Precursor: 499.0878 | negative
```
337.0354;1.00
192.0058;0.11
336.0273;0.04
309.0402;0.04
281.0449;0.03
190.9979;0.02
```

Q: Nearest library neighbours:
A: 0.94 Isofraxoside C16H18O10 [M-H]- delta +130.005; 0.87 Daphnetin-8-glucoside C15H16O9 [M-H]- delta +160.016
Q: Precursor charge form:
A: [M-H]-
Q: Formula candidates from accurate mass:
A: C24H20O12 (-0.8 ppm), C30H22Cl2O3 (+1.0 ppm), C17H17FN6O11 (+2.3 ppm); 281 CHNOPSFCl formulas within 5 ppm
Q: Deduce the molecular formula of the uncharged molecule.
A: C24H20O12
Q: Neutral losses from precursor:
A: C6H10O5 (an anhydrohexose) to 337.0354
Q: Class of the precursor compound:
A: Phenylpropanoids and polyketides > Coumarins and derivatives
Q: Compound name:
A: demethyldaphnoretin-7-O-glucoside
Q: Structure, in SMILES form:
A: O=c1ccc2ccc(Oc3cc4cc(O)c(OC5OC(CO)C(O)C(O)C5O)cc4oc3=O)cc2o1
Q: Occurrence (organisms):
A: Daphne oleoides
Q: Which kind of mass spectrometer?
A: Orbitrap ID-X
Q: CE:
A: NCE 45
